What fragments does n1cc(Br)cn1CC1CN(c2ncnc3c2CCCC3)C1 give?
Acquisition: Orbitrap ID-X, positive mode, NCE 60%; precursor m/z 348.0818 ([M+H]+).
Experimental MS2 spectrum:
m/z;Rel. Int.
108.0804;4
119.0601;4
120.0679;2
134.0710;29
135.0914;16
150.1023;8
158.9551;9
162.1024;100
174.1025;4
198.9865;14
202.1339;23
